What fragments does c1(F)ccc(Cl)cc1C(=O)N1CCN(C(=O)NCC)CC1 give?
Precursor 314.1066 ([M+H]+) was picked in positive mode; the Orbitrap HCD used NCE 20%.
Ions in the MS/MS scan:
243.0700 100
200.0275 15
156.9853 21
